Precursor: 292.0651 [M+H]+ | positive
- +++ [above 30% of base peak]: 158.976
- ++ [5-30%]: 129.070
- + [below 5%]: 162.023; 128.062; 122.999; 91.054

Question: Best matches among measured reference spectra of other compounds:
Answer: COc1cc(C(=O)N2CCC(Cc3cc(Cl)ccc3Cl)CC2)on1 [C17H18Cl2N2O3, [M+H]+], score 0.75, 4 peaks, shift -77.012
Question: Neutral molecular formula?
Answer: C16H15Cl2N
Question: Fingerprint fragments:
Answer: 91.054 = benzyl/tropylium
Question: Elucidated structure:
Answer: NC1CCC(c2ccc(Cl)c(Cl)c2)c2ccccc21
Question: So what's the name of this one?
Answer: Dasotraline
Question: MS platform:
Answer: Orbitrap ID-X
Question: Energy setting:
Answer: NCE 60%
